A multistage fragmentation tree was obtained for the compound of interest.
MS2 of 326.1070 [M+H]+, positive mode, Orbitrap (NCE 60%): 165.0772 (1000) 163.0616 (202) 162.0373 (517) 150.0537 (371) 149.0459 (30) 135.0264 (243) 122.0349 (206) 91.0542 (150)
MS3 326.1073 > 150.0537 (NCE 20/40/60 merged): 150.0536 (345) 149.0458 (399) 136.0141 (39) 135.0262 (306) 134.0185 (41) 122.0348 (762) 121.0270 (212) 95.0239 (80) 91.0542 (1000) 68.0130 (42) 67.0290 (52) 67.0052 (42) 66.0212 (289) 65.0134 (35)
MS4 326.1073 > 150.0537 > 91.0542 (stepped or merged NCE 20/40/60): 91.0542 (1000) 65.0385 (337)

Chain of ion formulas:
C16H16N5OS+ -(C10H10NS)-> C6H6N4O+
formula	C16H15N5OS
smiles	CN(C)c1ncc(NC(=O)c2nc(-c3ccccc3)cs2)cn1
